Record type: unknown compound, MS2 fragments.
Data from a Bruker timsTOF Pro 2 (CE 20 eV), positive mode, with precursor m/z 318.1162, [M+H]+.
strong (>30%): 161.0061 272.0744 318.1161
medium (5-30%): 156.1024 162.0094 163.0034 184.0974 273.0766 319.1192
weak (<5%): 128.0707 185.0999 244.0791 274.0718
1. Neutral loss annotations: C2H6O (ethanol) to 272.0744
2. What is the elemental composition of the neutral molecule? C17H19NO3S
3. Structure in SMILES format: CCOC(=O)C1CCCN(C(=O)c2cc3ccccc3s2)C1
